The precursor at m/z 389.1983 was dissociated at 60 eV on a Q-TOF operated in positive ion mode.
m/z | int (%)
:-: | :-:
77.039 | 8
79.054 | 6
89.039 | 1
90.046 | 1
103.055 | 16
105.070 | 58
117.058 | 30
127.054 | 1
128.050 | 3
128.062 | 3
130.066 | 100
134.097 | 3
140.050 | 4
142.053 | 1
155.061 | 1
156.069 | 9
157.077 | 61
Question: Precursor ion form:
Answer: [M+H]+
Question: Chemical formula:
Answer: C23H24N4O2
Question: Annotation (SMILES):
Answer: O=C(NCc1ccccc1-n1cccn1)C1CC(=O)N(CCc2ccccc2)C1
